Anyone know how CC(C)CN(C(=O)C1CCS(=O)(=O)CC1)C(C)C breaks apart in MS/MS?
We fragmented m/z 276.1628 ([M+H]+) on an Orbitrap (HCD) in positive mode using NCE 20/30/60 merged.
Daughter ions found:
strong (>30%): 67.0539 [C5H7+] 116.1433 [C7H18N+] 133.0316 [C5H9O2S+] 161.0266 [C6H9O3S+] 234.1160 [C10H20NO3S+] 276.1629 [C13H26NO3S+]
medium (5-30%): 41.0385 [C3H5+] 57.0697 [C4H9+] 69.0696 [C5H9+] 74.0963 [C4H12N+]
weak (<5%): 55.0542 [C4H7+] 65.0383 [C5H5+] 97.1011 [C7H13+] 160.0425 [C6H10NO2S+]
